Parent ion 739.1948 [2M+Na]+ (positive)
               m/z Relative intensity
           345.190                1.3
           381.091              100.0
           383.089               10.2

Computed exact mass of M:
358.1021
Neutral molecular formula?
C15H22N2O4S2
Formula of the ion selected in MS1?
C30H44N4NaO8S4+
Fragmentation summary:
381.091 C15H22N2NaO4S2+
MS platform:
Bruker timsTOF Pro 2
CE:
stepped 20/40/60 eV
Collision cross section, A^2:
259.3
